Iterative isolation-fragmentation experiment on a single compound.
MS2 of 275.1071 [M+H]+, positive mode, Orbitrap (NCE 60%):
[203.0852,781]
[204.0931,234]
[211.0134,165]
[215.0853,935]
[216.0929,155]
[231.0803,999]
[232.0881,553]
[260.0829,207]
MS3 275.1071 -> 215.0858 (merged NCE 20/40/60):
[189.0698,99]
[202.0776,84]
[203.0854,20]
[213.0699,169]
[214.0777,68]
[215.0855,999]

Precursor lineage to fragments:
C19H15O2+ -(C2H4O2)-> C17H11+
Formula	C19H14O2
Smiles	C=C=CC(=O)c1ccccc1C#Cc1ccc(OC)cc1
